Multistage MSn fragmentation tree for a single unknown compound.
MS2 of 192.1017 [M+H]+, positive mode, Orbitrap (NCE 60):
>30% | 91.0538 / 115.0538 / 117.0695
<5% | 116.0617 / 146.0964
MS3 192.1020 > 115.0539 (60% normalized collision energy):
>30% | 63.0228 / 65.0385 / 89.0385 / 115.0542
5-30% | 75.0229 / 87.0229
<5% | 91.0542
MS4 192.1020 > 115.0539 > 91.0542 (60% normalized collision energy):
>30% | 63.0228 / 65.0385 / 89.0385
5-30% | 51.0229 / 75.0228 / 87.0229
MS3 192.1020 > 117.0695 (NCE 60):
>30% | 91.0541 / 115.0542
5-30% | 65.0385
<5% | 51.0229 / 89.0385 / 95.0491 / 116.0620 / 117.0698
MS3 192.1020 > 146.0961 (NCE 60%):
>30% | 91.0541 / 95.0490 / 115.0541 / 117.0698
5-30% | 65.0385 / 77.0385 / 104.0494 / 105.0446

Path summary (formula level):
C11H14NO2+ -(C2H7NO2)-> C9H7+ -(C2)-> C7H7+
C11H14NO2+ -(C2H5NO2)-> C9H9+
C11H14NO2+ -(CH2O2)-> C10H12N+
- Identify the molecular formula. C11H13NO2
- Any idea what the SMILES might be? O=C(O)CNC1Cc2ccccc2C1
